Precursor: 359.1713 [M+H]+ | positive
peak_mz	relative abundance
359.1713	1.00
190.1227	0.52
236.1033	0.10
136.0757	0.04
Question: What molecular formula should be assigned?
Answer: C18H22N4O4
Question: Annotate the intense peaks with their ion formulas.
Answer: 236.1033 C11H14N3O3+; 190.1227 C12H16NO+; 136.0757 C8H10NO+
Question: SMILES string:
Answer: COc1ccccc1N1CCC(NC(=O)c2cn(C)c(=O)[nH]c2=O)CC1
Question: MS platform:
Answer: Orbitrap ID-X
Question: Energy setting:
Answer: NCE 20
